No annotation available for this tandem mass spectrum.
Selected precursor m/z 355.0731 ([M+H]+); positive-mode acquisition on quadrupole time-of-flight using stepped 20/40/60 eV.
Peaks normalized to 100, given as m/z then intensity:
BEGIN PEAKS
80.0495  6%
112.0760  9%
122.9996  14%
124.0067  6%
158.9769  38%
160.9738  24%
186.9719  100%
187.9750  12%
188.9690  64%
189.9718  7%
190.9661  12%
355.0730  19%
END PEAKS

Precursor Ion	C15H17Cl2N4O2+
Fragments	186.9719 C8H5Cl2O+, 158.9769 C7H5Cl2+, 122.9996 C7H4Cl+, 112.0760 C6H10NO+, 80.0495 C5H6N+
Formula	C15H16Cl2N4O2
Groups	amide; methoxy; benzene ring; pyrrolidine; aryl chloride
Name	4-[(3S,4S)-1-(2,3-dichloro-4-methylbenzoyl)-4-methoxypyrrolidin-3-yl]-1H-1,2,3-triazole
Smiles	COC1CN(C(=O)c2ccc(C)c(Cl)c2Cl)CC1c1c[nH]nn1
